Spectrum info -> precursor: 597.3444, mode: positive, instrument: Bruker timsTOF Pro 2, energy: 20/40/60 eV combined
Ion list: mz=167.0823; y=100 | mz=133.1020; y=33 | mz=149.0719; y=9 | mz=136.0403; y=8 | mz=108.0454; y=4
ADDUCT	[2M+H]+
FORMULA	C18H22N2O2
SMILES	Cc1cc(O)nc(C(=O)N(C)C(C)c2ccc(C)cc2C)c1
